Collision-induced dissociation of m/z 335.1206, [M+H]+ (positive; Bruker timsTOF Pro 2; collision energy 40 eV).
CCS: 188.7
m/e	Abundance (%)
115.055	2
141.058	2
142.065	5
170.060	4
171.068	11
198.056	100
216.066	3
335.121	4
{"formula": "C17H16F2N2O3", "smiles": "O=C(c1ccc(Oc2cccnc2)cc1)N1CC(F)(F)CC1CO"}
